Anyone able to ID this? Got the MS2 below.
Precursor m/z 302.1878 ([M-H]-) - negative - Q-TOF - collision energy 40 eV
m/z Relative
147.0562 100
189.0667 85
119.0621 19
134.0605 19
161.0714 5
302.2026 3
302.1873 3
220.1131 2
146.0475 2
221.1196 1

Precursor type [M-H]-; M(neutral) = 302.1878 + 1.0073 = 303.1951 Da.
Got 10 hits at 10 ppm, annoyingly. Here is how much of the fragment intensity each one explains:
C10H25N9S -0.9 ppm, 53%
C17H25N3O2 +1.3 ppm, 98%
C15H30NO3P -4.1 ppm, 89%
C12H26ClN7 +4.1 ppm, 79%
C10H22FN9O +6.4 ppm, 53%
Anyone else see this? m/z 161.0714 fits C9H9N2O- from C17H25N3O2 but nothing from C15H30NO3P.
Formula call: C17H25N3O2 | +1.3 ppm | RDBE 7
Subformula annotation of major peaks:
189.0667 C10H9N2O2-, loss of C7H15N
161.0714 C9H9N2O-, loss of C8H15NO
147.0562 C8H7N2O-, loss of C9H17NO
134.0605 C8H8NO-, loss of C9H16N2O
119.0621 C7H7N2-, loss of C10H17NO2
Fragment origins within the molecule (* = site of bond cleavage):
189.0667 *C(=O)NCc1cccc(NC(C)=O)c1
161.0714 *NCc1cccc(NC(C)=O)c1
134.0605 *c1cccc(NC(C)=O)c1
119.0621 *NCc1cccc(N*)c1
Final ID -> CC(=O)Nc1cccc(CNC(=O)N(C)CC2CCCC2)c1 | C17H25N3O2
